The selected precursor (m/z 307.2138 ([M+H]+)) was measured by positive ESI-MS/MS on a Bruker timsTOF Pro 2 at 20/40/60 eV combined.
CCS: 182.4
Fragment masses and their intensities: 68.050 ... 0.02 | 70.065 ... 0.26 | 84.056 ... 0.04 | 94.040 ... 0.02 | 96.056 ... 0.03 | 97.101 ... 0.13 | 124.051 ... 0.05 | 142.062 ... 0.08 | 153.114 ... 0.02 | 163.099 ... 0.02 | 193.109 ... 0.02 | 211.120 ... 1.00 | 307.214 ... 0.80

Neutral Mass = 306.2056
Precursor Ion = C16H27N4O2+
Fragments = 211.120 C9H15N4O2+, 142.062 C5H8N3O2+, 124.051 C5H6N3O+, 97.101 C7H13+, 96.056 C4H6N3+, 84.056 C3H6N3+, 70.065 C4H8N+
Diagnostic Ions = 70.065 = pyrrolinium (proline/pyrrolidine immonium)
Formula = C16H26N4O2
Rdbe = 6
Groups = amide, secondary amine, pyrrolidine, pyrazole
Smiles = CC1CCCCC1OCC(=O)Nc1ccn(C2CCNC2)n1
